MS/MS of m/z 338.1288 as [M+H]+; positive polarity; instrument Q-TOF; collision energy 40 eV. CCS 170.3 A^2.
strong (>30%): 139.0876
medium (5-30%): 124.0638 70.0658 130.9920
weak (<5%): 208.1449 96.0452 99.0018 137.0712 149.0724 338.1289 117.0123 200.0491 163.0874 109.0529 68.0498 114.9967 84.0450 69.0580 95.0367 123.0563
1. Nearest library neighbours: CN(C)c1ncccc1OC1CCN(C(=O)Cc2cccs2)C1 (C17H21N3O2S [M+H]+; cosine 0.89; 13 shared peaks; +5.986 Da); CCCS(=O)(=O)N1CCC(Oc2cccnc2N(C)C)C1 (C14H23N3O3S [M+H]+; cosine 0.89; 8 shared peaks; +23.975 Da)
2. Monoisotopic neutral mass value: 337.1209
3. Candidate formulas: C14H19N5O3S (+2.0 ppm), C15H12FN9 (+4.6 ppm), C11H23N5O3S2 (-8.0 ppm); 63 CHNOPSFCl formulas within 10 ppm
4. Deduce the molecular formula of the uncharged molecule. C14H19N5O3S
5. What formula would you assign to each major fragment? 139.0876 C7H11N2O+, 130.9920 C3H3N2O2S+, 70.0658 C4H8N+
6. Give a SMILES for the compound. CN(C)c1ncccc1OC1CCN(S(=O)(=O)c2c[nH]cn2)C1
